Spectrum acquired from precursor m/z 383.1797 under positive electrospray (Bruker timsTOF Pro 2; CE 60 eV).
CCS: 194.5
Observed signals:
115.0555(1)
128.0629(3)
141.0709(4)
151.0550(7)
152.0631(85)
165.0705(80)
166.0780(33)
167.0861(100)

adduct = [M+H]+
neutral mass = 382.1715
precursor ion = C22H27N2O2S+
formula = C22H26N2O2S
smiles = C(CNC(=O)CSC(c1ccccc1)c1ccccc1)C(=O)N1CCCC1
